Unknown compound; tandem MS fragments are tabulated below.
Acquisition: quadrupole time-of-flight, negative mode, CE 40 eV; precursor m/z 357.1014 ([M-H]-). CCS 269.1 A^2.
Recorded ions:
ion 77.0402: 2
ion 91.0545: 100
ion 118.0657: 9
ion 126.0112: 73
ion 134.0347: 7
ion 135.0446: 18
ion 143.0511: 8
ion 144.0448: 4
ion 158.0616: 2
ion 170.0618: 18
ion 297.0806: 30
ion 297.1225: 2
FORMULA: C19H19ClN2O3
SMILES: C(c1ccccc1C(=O)O)N(C)C1CCN(c2ccccc2Cl)C1=O
NAME: 2-({[1-(2-chlorophenyl)-2-oxopyrrolidin-3-yl](methyl)amino}methyl)benzoic acid
